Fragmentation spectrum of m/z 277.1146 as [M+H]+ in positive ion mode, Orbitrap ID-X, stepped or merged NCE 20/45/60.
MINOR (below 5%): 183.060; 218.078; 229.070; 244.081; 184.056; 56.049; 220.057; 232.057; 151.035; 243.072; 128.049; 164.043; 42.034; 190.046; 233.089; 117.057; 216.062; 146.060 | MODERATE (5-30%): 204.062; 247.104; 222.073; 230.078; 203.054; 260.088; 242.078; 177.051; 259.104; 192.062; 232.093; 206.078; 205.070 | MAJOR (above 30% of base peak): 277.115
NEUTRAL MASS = 276.1074
FRAGMENTS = 247.104 C14H13F2N2+, 222.073 C12H10F2NO+, 204.062 C12H8F2N+
NEUTRAL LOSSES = CH2O (formaldehyde) to 247.104
FORMULA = C15H14F2N2O
RDBE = 9
GROUPS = primary amine; benzene ring; pyridine; aryl fluoride
SMILES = NC1CCOC1c1cncc(-c2cc(F)cc(F)c2)c1
